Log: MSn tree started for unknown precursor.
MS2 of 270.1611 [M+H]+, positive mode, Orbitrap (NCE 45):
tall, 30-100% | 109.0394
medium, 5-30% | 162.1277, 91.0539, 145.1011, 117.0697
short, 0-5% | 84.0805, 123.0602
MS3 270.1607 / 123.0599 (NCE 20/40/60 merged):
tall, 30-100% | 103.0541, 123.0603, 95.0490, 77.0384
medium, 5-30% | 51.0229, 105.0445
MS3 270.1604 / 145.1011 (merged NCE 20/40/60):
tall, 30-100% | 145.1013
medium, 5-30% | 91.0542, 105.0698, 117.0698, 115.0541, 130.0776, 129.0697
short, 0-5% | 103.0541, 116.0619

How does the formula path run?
C16H20N3O+, minus C5H7N3O gives C11H13+
FORMULA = C16H19N3O
SMILES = Cc1[nH]ncc1C(=O)N1CCC(c2ccccc2)CC1
NAME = 1-(5-methyl-1H-pyrazole-4-carbonyl)-4-phenylpiperidine
